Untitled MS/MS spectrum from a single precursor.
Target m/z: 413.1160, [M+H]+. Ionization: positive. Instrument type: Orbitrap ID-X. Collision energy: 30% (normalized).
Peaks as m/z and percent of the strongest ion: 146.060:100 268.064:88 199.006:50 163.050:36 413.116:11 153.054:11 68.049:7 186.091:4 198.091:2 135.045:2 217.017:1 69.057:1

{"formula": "C21H20N2O5S", "smiles": "COC(=O)c1ccc(S(=O)(=O)N2CCC(Oc3ccc4ccccc4n3)C2)cc1"}
